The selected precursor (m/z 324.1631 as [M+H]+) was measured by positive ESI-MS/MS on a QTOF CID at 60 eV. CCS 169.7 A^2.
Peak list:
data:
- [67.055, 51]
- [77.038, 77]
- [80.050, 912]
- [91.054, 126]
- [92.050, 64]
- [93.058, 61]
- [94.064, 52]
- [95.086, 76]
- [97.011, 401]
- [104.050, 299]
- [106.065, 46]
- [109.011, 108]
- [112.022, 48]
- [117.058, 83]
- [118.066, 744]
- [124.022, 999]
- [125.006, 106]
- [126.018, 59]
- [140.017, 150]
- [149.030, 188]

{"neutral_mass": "323.1555", "precursor_ion": "C17H26NO3S+", "fragments": "124.022 C6H6NS+; 118.066 C8H8N+; 80.050 C5H6N+", "diagnostic_ions": "77.038 = phenyl", "formula": "C17H25NO3S", "rdbe": "6", "groups": "aniline nitrogen; benzene ring", "smiles": "CCS(=O)(=O)c1ccccc1N1CCOCC2(CCCC2)C1"}
